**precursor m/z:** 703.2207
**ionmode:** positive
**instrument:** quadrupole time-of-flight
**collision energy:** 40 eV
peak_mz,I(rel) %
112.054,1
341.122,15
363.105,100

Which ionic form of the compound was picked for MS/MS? [2M+Na]+. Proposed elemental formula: C15H15F3N4O2. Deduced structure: Cn1cnn(CC(=O)N2CCCc3c2cccc3C(F)(F)F)c1=O.
